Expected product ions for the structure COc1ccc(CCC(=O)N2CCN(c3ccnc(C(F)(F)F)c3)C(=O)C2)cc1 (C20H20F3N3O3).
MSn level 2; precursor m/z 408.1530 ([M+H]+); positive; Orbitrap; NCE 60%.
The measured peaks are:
large (>30%) | 121.064 [C8H9O+]; 189.063 [C8H8F3N2+]; 218.090 [C9H11F3N3+]
medium (5-30%) | 56.049 [C3H6N+]; 148.037 [C6H5F3N+]; 161.045; 163.048 [C6H6F3N2+]; 175.048 [C7H6F3N2+]
small (<5%) | 71.060 [C3H7N2+]; 187.068; 201.063 [C9H8F3N2+]; 202.059 [C8H7F3N3+]; 202.110 [C12H14N2O+]; 217.134 [C13H17N2O+]
